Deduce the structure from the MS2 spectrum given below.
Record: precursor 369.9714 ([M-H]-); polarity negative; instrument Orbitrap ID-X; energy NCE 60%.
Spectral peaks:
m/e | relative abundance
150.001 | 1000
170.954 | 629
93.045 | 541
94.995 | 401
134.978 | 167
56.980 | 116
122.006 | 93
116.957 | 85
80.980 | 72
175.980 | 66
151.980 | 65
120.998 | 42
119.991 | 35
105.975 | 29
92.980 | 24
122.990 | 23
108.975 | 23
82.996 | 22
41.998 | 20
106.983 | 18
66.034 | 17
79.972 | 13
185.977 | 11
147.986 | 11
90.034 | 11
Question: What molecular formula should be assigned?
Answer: C13H10ClN3O4S2
Question: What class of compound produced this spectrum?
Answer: Amino acids, peptides, and analogues
Question: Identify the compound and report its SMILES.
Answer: CN1C(C(=O)Nc2ccccn2)=C(O)c2sc(Cl)cc2S1(=O)=O
Question: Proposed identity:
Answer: Lornoxicam
